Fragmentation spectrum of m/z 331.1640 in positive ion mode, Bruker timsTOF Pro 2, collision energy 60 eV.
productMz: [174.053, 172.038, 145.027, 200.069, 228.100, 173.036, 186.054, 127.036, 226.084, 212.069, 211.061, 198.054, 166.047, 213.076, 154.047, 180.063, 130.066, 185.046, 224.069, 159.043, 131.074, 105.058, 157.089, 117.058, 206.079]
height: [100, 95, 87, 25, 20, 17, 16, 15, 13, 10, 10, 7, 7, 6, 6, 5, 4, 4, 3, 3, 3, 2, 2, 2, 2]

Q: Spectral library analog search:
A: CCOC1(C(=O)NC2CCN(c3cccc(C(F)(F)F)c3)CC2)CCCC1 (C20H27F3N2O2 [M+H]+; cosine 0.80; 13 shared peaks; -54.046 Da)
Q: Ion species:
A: [M+H]+
Q: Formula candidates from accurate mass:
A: C18H25ClF2O (+1.6 ppm), C15H26ClF3O2 (-1.9 ppm), C16H21F3N2O2 (+3.7 ppm); 45 CHNOPSFCl formulas within 10 ppm
Q: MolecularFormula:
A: C16H21F3N2O2
Q: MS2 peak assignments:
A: 228.100 C12H13F3N+, 226.084 C12H11F3N+, 212.069 C11H9F3N+, 211.061 C11H8F3N+, 186.054 C9H7F3N+, 174.053 C8H7F3N+, 172.038 C8H5F3N+, 166.047 C9H6F2N+
Q: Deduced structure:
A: CC(C)(O)C(=O)NC1CCN(c2cccc(C(F)(F)F)c2)CC1
